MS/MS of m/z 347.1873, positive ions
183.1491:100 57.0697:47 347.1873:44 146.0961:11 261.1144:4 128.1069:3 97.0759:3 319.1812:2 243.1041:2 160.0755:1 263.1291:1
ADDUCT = [M+H]+
NEUTRAL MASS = 346.1805
CANDIDATE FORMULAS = C15H27ClF4N2 (+0.4 ppm), C13H24ClFN8 (+1.1 ppm), C18H23FN4O2 (-1.4 ppm), C13H23F5N4O (+2.4 ppm), C11H23FN10S (-3.4 ppm); 24 CHNOPSFCl formulas within 5 ppm
FORMULA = C18H23FN4O2
FRAGMENTS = 261.1144 C13H14FN4O+, 183.1491 C10H19N2O+, 128.1069 C7H14NO+, 97.0759 C5H9N2+, 57.0697 C4H9+
GROUPS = amide, tertiary amine, benzene ring, piperazine, aryl fluoride
SMILES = CC(C)(C)C(=O)N1CCN(Cc2noc(-c3ccc(F)cc3)n2)CC1
INSTRUMENT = Orbitrap ID-X
COLLISION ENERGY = 20% (normalized)
